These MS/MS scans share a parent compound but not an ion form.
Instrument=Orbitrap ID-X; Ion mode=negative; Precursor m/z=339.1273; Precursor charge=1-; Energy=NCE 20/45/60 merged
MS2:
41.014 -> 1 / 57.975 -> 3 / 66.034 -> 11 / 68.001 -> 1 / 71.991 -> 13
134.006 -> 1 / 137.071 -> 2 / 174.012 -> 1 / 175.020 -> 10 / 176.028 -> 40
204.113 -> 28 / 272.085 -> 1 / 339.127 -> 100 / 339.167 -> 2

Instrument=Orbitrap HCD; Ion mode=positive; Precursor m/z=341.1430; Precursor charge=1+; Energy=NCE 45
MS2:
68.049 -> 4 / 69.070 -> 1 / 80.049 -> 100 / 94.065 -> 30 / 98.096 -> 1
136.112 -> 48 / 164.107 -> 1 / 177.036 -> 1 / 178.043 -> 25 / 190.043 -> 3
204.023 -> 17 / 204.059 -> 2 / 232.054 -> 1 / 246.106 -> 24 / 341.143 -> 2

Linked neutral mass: 340.1346 from 339.1273 as [M-H]-, 340.1357 from 341.1430 as [M+H]+
Q: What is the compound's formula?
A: C18H20N4OS
Q: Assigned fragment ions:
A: from the [M+H]+ precursor, 246.106 C13H16N3S+; 178.043 C8H8N3S+; 136.112 C9H14N+; 94.065 C6H8N+; 80.049 C5H6N+
Q: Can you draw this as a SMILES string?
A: n1(C(CC(C)C)C(=O)Nc2nc(-c3cccnc3)cs2)cccc1
